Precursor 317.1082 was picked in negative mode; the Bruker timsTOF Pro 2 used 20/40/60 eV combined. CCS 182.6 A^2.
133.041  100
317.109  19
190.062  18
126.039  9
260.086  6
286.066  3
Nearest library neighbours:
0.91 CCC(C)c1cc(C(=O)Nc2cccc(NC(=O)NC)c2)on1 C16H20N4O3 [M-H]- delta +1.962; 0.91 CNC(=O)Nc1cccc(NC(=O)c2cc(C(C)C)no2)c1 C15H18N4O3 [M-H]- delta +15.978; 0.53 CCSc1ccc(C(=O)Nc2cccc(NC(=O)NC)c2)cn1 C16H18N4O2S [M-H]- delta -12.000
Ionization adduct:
[M-H]-
Possible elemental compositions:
C15H18N4O2S (+1.4 ppm), C20H15FN2O (-4.3 ppm), C9H23ClN4O4S (+8.2 ppm); 58 CHNOPSFCl formulas within 10 ppm
Give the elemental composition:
C15H18N4O2S
Assign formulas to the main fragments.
260.086 C13H14N3OS-, 190.062 C9H8N3O2-, 133.041 C7H5N2O-, 126.039 C6H8NS-
The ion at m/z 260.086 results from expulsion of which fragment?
C2H3NO
Proposed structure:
CCCc1ncc(C(=O)Nc2cccc(NC(=O)NC)c2)s1
